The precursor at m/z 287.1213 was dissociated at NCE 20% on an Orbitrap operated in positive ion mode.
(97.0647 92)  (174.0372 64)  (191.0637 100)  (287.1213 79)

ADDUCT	[M+H]+
NEUTRAL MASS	286.1140
CANDIDATE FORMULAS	C16H18N2OS (+0.1 ppm), C14H20FO3P (+2.1 ppm), C10H21Cl2FN4 (+4.5 ppm); 13 CHNOPSFCl formulas within 5 ppm
FORMULA	C16H18N2OS
FRAGMENTS	191.0637 C10H11N2S+; 174.0372 C10H8NS+; 97.0647 C6H9O+
SMILES	CC1(C)CC1C(=O)NCc1csc(-c2ccccc2)n1
